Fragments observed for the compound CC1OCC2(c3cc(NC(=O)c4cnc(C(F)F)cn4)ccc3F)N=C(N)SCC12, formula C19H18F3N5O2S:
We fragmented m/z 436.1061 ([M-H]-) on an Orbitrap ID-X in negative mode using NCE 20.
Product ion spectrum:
strong (>30%): 436.1046 [C19H17F3N5O2S-] 416.0983 [C19H16F2N5O2S-]
medium (5-30%): 374.0768 [C18H14F2N3O2S-]
weak (<5%): 402.1168 [C19H15F3N5O2-]
